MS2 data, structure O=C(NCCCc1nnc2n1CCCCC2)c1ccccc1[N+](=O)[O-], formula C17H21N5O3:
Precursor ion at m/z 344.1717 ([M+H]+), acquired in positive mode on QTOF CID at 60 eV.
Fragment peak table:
**Strong, over 30%** 122.072 [C6H8N3+]; 136.088 [C7H10N3+]; 123.080; 150.104 [C8H12N3+]; 178.135 [C10H16N3+]
**Medium, 5 to 30%** 150.020 [C7H4NO3+]; 164.119 [C9H14N3+]; 97.065; 78.035 [C5H4N+]; 109.064; 108.057 [C5H6N3+]
**Weak, up to 5%** 110.072 [C5H8N3+]
Ion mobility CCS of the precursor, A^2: 181.6
